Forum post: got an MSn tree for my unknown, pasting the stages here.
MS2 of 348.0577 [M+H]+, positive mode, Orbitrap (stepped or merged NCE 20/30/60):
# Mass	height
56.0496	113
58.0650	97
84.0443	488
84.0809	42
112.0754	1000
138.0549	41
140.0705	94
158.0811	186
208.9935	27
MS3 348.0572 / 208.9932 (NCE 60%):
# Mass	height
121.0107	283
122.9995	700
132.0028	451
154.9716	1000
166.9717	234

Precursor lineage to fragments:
C16H15ClN3O2S+, minus C7H9NO2 gives C9H6ClN2S+
{"formula": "C16H14ClN3O2S", "smiles": "CCN1CC(c2nc(-c3sc4ccccc4c3Cl)no2)CC1=O"}
